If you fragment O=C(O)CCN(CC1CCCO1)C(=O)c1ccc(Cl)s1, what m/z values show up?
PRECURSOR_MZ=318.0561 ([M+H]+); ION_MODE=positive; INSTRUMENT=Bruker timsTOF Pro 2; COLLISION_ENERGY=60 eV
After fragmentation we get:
144.951:100 116.956:18 72.985:20
CCS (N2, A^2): 166.3
